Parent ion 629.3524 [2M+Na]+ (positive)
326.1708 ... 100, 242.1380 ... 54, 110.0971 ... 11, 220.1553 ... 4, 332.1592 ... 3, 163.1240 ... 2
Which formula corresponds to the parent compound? C14H21N7O
What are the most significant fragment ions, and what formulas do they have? 326.1708 C14H21N7NaO+, 242.1380 C11H17N5Na+, 220.1553 C11H18N5+, 110.0971 C7H12N+
2D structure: n1c(C2(NCc3nnnn3C3CC3)CCCCC2)noc1C
Which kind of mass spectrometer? Bruker timsTOF Pro 2
CE: stepped 20/40/60 eV
CCS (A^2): 241.6
